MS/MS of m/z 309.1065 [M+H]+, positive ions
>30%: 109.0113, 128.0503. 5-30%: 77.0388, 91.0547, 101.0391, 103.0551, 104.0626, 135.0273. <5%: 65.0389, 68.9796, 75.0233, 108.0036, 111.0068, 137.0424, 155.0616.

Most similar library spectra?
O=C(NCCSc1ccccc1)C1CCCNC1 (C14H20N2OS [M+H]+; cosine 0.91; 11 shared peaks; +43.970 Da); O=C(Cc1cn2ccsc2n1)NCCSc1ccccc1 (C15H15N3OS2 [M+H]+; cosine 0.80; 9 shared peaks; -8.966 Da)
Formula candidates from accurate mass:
C18H16N2OS (+2.9 ppm), C10H12N8O4 (+3.5 ppm), C12H19Cl2FN4 (+7.0 ppm), C12H18ClF5O (+8.4 ppm), C9H15F2N6O2P (+9.8 ppm); 53 CHNOPSFCl formulas within 10 ppm
What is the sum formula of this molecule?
C18H16N2OS
Interpret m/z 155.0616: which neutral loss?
C8H10OS
Connectivity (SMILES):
O=C(NCCSc1ccccc1)c1ccc2ccccc2n1
What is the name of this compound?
N-[2-(Phenylsulfanyl)ethyl]-2-quinolinecarboxamide
Which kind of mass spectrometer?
Bruker timsTOF Pro 2
CE:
60 eV
CCS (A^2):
170.7
